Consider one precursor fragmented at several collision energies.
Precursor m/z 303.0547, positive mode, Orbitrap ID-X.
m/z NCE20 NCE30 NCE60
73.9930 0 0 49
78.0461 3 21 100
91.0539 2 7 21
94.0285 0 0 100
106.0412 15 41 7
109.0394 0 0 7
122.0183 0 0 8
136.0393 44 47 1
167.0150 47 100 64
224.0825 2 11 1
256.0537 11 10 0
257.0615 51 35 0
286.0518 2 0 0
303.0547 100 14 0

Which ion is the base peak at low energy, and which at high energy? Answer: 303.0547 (C13H11N4O3S+) and 94.0285 (C5H4NO+), respectively.
Question: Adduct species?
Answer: [M+H]+
Question: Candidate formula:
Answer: C13H10N4O3S
Question: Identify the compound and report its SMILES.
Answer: O=[N+]([O-])c1ccc(CSc2n[nH]c(-c3ccco3)n2)cc1
